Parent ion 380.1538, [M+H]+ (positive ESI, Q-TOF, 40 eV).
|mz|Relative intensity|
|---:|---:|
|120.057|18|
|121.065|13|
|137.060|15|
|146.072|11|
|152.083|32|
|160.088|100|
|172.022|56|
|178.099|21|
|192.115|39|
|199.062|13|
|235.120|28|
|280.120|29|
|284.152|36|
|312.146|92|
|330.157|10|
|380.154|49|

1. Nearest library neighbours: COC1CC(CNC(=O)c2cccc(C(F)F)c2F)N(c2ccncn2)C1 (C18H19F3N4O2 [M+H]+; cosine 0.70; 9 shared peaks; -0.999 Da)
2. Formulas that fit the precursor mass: C19H23ClFN3O2 (+0.6 ppm), C17H19F2N5O3 (+2.4 ppm), C11H21F4N5O5 (-3.6 ppm), C16H23F2NO7 (+6.0 ppm), C12H28ClFN3O5P (+6.9 ppm); 92 CHNOPSFCl formulas within 10 ppm
3. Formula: C17H19F2N5O3
4. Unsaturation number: 10
5. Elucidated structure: COC1CC(CNC(=O)c2ccnc(OC(F)F)c2)N(c2ccncn2)C1
